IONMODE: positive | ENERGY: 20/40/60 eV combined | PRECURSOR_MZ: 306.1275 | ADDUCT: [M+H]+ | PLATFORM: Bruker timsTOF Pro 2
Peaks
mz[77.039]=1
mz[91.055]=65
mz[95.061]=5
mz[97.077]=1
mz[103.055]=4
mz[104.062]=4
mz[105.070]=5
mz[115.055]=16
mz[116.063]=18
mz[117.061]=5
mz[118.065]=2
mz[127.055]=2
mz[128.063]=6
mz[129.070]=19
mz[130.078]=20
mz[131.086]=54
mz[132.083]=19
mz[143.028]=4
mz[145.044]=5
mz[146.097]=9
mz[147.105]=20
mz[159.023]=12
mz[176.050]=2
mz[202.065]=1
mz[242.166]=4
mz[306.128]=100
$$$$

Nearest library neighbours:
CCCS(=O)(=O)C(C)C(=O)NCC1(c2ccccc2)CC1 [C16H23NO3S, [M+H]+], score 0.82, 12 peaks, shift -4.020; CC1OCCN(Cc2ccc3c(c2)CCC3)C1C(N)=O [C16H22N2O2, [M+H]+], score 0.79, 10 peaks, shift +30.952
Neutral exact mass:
305.1198
Formula:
C15H19N3O2S
How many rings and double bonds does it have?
8
Which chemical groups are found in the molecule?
sulfonamide, benzene ring, imidazole
Q: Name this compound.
2-[(1-ethyl-1H-imidazol-4-yl)sulfonyl]-1-methyl-1,2,3,4-tetrahydroisoquinoline
Connectivity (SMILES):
CCn1cnc(S(=O)(=O)N2CCc3ccccc3C2C)c1
